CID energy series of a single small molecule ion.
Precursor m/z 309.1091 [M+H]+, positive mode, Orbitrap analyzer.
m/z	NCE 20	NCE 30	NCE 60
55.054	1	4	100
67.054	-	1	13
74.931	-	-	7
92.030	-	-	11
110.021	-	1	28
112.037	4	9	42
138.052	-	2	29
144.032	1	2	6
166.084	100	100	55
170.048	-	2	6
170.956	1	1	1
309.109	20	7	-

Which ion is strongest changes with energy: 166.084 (C7H11F3N+) at the low end, 55.054 (C4H7+) at the high end.
- Major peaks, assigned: 166.084 C7H11F3N+; 138.052 C5H7F3N+; 112.037 C3H5F3N+; 110.021 C3H3F3N+; 92.030 C3H4F2N+; 67.054 C5H7+; 55.054 C4H7+
- Candidate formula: C12H16ClF3N4
- Translate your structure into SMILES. CN(c1ncc(Cl)cn1)C1CCN(CC(F)(F)F)CC1
- Can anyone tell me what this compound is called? 5-chloro-N-methyl-N-[1-(2,2,2-trifluoroethyl)piperidin-4-yl]pyrimidin-2-amine
